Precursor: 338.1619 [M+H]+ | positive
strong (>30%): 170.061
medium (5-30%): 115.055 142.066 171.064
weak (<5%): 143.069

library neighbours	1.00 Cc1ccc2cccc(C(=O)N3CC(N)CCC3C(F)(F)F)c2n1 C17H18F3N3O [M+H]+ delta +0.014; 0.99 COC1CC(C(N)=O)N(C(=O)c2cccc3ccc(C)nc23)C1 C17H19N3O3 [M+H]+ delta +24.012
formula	C18H19N5O2
fragments	170.061 C11H8NO+; 142.066 C10H8N+
groups	amide; methoxy; benzene ring; pyridine; pyrrolidine
smiles	C1C(OC)CC(c2ncn[nH]2)N1C(=O)c1cccc2ccc(C)nc12
instrument	Bruker timsTOF Pro 2
collision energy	40 eV
ccs	177.4
